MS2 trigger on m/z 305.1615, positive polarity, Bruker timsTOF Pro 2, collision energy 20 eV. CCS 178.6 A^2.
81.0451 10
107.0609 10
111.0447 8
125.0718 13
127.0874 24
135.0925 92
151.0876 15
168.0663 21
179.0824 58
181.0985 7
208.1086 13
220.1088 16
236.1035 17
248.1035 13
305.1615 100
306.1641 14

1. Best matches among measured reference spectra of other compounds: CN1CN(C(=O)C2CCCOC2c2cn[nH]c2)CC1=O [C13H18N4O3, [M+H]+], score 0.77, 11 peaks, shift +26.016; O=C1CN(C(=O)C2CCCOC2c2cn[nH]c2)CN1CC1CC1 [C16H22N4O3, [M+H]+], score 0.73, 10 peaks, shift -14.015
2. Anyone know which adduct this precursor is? [M+H]+
3. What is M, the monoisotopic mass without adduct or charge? 304.1535
4. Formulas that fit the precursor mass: C15H20N4O3 (+2.2 ppm), C12H24ClF3N2O (+4.3 ppm), C12H24N4O3S (-8.8 ppm); 20 CHNOPSFCl formulas within 10 ppm
5. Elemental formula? C15H20N4O3
6. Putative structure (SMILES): O=C(C1CCCOC1c1cn[nH]c1)N1CC(=O)N(C2CC2)C1
